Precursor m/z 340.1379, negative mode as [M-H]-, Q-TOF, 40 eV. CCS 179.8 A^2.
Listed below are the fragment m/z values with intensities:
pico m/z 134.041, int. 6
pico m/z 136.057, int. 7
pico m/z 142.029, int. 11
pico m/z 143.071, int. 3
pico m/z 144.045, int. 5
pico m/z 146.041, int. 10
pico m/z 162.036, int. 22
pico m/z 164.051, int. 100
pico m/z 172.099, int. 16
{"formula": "C17H21F2NO4", "smiles": "O=C(O)C(CNC(=O)CCc1cccc(F)c1F)C1CCOCC1", "name": "3-[3-(2,3-difluorophenyl)propanamido]-2-(oxan-4-yl)propanoic acid"}
